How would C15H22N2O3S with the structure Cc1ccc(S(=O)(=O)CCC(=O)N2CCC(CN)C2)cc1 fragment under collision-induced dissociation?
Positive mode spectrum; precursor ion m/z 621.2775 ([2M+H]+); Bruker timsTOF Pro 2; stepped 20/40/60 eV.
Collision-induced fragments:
dominant: 311.1420 [C15H23N2O3S+]
intermediate: 139.0223 [C7H7OS+] 155.1194 [C8H15N2O+]
minor: 160.0773 224.1285
